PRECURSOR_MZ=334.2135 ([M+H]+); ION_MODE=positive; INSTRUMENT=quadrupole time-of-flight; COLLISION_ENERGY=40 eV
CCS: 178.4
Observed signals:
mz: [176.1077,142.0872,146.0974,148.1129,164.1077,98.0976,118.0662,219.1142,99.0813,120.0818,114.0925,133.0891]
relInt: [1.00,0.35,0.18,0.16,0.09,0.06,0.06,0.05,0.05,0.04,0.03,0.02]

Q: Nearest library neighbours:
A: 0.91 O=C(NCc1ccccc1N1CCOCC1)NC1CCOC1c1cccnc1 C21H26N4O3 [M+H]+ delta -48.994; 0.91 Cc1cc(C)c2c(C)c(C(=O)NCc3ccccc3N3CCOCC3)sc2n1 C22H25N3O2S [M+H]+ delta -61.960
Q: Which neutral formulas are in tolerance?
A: C11H27N9OS (+0.9 ppm), C16H32NO4P (-2.0 ppm), C18H27N3O3 (+2.9 ppm), C18H27F4N (-5.2 ppm); 18 CHNOPSFCl formulas within 10 ppm
Q: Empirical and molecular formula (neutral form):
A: C18H27N3O3
Q: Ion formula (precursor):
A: C18H28N3O3+
Q: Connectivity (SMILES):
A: O=C(NCc1ccccc1N1CCOCC1)N1CCCC1(C)CO
